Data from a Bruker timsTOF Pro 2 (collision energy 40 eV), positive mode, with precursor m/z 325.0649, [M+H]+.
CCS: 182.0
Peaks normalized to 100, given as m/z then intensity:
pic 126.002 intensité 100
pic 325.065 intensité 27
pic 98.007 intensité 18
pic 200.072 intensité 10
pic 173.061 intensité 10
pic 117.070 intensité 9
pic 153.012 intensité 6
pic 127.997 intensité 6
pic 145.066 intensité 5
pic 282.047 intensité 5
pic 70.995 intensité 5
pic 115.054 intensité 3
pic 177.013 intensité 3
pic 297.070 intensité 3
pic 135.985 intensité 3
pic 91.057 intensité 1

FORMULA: C17H12N2O3S
SMILES: CCc1cc(=O)oc2cc(Oc3ncnc4ccsc34)ccc12
